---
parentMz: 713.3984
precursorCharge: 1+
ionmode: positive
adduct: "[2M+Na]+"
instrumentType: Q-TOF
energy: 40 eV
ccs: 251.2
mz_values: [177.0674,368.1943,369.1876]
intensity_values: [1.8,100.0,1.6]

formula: C19H27N3O3
fragments: 368.1943 C19H27N3NaO3+
rdbe: 8
smiles: O=C1NCCCCC1NC(=O)N1CCC(OCc2ccccc2)CC1
